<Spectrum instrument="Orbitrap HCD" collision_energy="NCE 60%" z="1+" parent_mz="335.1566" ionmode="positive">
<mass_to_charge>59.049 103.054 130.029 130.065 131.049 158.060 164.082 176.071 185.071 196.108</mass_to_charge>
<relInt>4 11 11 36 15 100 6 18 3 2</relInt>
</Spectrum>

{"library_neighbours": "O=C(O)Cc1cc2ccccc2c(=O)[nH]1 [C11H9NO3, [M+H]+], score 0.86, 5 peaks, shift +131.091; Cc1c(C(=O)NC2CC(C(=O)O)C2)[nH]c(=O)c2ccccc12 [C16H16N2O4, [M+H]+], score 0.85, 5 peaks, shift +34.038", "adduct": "[M+H]+", "neutral_mass": "334.1493", "formula": "C18H20F2N2O2", "fragments": "158.060 C10H8NO+; 130.065 C9H8N+", "smiles": "C1CC(C(F)F)CCC1NC(=O)c1[nH]c(=O)c2ccccc2c1C"}
